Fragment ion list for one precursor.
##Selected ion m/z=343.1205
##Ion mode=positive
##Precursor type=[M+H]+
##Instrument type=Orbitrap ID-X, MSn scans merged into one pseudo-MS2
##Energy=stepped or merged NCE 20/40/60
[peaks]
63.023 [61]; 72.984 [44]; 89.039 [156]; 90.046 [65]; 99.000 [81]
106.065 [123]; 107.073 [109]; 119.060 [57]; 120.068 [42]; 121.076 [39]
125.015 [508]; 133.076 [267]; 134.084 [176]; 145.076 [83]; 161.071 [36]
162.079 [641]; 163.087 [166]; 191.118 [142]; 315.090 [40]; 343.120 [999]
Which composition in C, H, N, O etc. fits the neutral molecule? C19H19ClN2O2
Connectivity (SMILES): CCN1C(=O)CCc2cc(NC(=O)Cc3ccccc3Cl)ccc21
